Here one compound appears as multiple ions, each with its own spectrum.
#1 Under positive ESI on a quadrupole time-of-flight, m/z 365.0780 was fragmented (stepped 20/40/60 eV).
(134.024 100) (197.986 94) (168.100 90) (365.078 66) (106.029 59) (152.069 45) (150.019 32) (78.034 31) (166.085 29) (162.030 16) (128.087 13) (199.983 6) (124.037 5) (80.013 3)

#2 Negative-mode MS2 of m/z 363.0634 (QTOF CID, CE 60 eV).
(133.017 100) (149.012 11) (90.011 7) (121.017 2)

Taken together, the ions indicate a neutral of 364.0707 from 365.0780 as [M+H]+; 364.0707 from 363.0634 as [M-H]-.
- Molecular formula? C14H15F3N2O4S
- MS2 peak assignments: from the [M-H]- precursor, 133.017 C7H3NO2-
- SMILES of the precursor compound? S(=O)(=O)(c1ccc2[nH]c(=O)oc2c1)N1CCCC(C(F)(F)F)C1C
